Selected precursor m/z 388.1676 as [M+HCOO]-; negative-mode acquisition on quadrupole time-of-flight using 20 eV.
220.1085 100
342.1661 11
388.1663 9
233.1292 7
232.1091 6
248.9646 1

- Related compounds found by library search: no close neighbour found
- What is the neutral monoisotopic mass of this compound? 343.1696
- Based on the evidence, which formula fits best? C19H22FN3O2
- PRECURSOR_FORMULA: C20H23FN3O4-
- RDB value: 10
- Assigned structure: CCNC(=O)c1ccc(CNC(=O)NCCc2cccc(F)c2)cc1
